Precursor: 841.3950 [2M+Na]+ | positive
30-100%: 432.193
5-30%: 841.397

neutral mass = 409.2026
formula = C21H24FN7O
instrument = Bruker timsTOF Pro 2
collision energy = stepped 20/40/60 eV
ccs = 281.5
